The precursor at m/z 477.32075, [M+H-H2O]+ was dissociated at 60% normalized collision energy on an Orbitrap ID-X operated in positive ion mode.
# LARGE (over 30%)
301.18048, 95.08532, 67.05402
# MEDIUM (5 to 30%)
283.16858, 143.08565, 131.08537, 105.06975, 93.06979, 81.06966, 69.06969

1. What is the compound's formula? C28H46O7
2. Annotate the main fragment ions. 301.18048 C19H25O3+; 283.16858 C19H23O2+; 95.08532 C7H11+; 81.06966 C6H9+; 67.05402 C5H7+
3. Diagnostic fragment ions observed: 69.06969 = prenyl cation
4. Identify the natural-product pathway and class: Terpenoids > Steroids
5. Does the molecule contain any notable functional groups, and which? ketone, alcohol, steroid-type tetracycle
6. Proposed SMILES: CC(C)C(C)(O)CC(O)C(C)(O)C1CCC2(O)C3=CC(=O)C4CC(O)C(O)CC4(C)C3CCC12C
7. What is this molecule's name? Panuosterone
8. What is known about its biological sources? Tapinella panuoides
